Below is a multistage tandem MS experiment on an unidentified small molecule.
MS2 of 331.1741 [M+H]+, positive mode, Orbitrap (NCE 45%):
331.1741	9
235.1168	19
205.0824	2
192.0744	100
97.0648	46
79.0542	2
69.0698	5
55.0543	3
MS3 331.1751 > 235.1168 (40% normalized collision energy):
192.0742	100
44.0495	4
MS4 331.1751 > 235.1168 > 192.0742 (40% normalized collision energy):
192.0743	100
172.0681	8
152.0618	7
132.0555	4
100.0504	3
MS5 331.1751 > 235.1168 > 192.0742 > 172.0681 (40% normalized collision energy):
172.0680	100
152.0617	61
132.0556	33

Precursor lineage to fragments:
C15H22F3N4O+ -(C6H8O)-> C9H14F3N4+ -(C2H5N)-> C7H9F3N3+ -(FH)-> C7H8F2N3+
FORMULA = C15H21F3N4O
SMILES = CN(Cc1nnc2n1CC(C(F)(F)F)CC2)C(=O)C1CC1(C)C
